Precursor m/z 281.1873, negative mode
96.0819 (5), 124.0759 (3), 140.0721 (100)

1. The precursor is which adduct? [M-H]-
2. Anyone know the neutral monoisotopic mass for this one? 282.1943
3. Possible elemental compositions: C15H26N2O3 (+0.8 ppm), C13H28F2N2S (+1.6 ppm), C10H27ClN6O (+3.9 ppm), C9H27N6O2P (+4.5 ppm); 11 CHNOPSFCl formulas within 10 ppm
4. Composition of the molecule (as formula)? C15H26N2O3
5. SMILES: CN(C(=O)CN1CCCCC1C(=O)O)C1CCCCC1
6. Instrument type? Bruker timsTOF Pro 2
7. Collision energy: 40 eV
8. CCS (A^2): 168.4
